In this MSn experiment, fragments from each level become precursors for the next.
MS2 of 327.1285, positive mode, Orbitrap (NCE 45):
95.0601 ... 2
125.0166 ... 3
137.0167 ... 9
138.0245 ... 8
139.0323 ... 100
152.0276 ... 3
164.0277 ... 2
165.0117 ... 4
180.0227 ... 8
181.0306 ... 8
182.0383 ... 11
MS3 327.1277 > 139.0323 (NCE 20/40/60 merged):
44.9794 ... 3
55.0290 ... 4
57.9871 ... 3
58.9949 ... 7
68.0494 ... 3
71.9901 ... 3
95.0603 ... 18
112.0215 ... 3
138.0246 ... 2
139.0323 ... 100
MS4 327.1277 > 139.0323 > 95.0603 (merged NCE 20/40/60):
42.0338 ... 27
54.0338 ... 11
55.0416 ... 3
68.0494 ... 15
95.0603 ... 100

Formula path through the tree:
C17H19N4OS+ -(C11H12N2O)-> C6H7N2S+ -(CS)-> C5H7N2+
{"adduct": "[M+H]+", "formula": "C17H18N4OS", "smiles": "Cc1nc2sccn2c1C(=O)NN=Cc1ccc(C(C)C)cc1", "name": "N'-(4-isopropylbenzylidene)-6-methylimidazo[2,1-b][1,3]thiazole-5-carbohydrazide"}
